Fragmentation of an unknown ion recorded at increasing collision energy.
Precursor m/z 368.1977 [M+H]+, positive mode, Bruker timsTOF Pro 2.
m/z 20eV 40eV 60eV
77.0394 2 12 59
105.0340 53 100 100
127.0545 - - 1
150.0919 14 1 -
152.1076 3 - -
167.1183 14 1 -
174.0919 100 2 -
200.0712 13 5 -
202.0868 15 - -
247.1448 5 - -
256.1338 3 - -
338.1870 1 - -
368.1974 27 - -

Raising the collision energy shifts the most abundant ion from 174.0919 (C11H12NO+) to 105.0340 (C7H5O+).
Fragments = 202.0868 C12H12NO2+, 200.0712 C12H10NO2+, 174.0919 C11H12NO+, 167.1183 C9H15N2O+, 150.0919 C9H12NO+, 105.0340 C7H5O+, 77.0394 C6H5+
Formula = C21H25N3O3
Name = 5-[(2R)-1-benzoylpyrrolidin-2-yl]-3-{5-oxaspiro[3.5]nonan-8-yl}-1,2,4-oxadiazole
Smiles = O=C(c1ccccc1)N1CCCC1c1nc(C2CCOC3(CCC3)C2)no1
